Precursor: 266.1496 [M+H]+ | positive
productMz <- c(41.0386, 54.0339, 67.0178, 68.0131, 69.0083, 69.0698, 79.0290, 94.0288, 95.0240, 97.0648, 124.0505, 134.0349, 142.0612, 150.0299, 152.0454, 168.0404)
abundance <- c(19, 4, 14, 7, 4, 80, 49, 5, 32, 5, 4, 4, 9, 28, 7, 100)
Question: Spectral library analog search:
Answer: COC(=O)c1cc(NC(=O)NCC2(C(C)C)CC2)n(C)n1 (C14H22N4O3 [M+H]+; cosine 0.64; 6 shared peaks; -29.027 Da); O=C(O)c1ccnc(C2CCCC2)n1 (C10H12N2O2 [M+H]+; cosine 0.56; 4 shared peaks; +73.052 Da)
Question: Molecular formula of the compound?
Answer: C13H19N3O3
Question: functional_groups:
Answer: ester; amide; pyrazole
Question: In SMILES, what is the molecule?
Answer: CCOC(=O)c1[nH]nc(NC(=O)C(C)C2CC2)c1C
Question: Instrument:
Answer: Orbitrap ID-X
Question: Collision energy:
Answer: NCE 60%
